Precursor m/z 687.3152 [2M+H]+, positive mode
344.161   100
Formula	C18H21N3O4
Instrument	Bruker timsTOF Pro 2
Collision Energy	20 eV
Ccs	259.4
